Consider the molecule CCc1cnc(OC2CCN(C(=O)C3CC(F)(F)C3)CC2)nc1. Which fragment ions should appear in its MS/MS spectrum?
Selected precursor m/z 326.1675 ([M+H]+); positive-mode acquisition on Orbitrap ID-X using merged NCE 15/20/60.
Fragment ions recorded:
(55.0543 4.1%)
(56.0496 5.3%)
(71.0292 2.4%)
(80.0496 2.5%)
(82.0651 3.3%)
(84.0807 36.0%)
(91.0356 2.5%)
(99.0243 8.7%)
(108.0446 3.2%)
(119.0307 2.5%)
(125.0708 100.0%)
(128.0509 3.4%)
(182.0976 20.9%)
(200.0880 5.0%)
(202.1037 49.3%)
(326.1671 14.8%)
